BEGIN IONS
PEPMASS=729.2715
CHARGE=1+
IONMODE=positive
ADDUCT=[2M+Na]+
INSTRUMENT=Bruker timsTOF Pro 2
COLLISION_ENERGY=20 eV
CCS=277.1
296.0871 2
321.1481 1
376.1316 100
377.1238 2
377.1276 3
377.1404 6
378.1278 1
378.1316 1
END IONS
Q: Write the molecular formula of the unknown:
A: C16H23N3O4S
